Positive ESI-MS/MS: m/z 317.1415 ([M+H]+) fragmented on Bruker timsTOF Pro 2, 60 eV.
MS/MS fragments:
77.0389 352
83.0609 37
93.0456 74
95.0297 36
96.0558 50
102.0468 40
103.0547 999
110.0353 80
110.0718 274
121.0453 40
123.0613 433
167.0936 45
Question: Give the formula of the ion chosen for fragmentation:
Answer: C16H18FN4O2+
Question: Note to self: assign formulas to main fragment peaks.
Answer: 123.0613 C8H8F+; 121.0453 C8H6F+; 110.0718 C5H8N3+; 110.0353 C4H4N3O+; 103.0547 C8H7+; 96.0558 C4H6N3+; 95.0297 C6H4F+; 77.0389 C6H5+
Question: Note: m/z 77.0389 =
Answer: C6H5+
Question: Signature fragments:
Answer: 77.0389 = phenyl
Question: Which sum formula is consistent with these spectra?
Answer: C16H17FN4O2
Question: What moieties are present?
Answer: amide, lactam, benzene ring, pyrazole, aryl fluoride
Question: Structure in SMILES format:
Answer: CC(C(=O)Nc1cc2n(n1)CCN(C)C2=O)c1cccc(F)c1
